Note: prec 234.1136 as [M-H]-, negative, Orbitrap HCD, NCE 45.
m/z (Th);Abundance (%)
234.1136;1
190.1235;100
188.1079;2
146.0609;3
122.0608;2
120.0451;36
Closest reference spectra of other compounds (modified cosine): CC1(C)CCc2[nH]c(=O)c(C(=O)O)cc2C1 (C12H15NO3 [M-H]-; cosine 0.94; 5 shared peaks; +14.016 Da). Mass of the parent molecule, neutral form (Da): 235.1208. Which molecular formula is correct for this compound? C13H17NO3. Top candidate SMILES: CC(C)C1CCc2[nH]c(=O)c(C(=O)O)cc2C1.
